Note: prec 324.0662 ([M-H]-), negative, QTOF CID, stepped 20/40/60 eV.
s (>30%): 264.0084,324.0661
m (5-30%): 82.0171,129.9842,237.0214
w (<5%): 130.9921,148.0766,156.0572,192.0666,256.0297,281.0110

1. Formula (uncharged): C13H15N3O5S
2. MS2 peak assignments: 281.0110 C10H7N3O5S-, 264.0084 C10H6N3O4S-, 129.9842 C3H2N2O2S-
3. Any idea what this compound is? 3-(1H-imidazole-4-sulfonamido)-4-propoxybenzoic acid
4. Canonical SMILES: CCCOc1ccc(C(=O)O)cc1NS(=O)(=O)c1c[nH]cn1
